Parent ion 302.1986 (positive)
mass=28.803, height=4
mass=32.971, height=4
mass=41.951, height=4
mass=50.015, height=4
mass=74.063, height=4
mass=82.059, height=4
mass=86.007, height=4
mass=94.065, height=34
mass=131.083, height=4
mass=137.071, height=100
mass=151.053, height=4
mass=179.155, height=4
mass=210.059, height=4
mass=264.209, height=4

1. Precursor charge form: [M+H]+
2. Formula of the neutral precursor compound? C16H23N5O
3. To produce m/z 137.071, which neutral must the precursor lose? C9H15N3
4. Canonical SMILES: Cc1nn(C)c(C)c1C(=O)N1CCCCC1c1ccnn1C
5. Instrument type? Bruker timsTOF Pro 2
6. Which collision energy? 40 eV
7. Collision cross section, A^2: 251.6
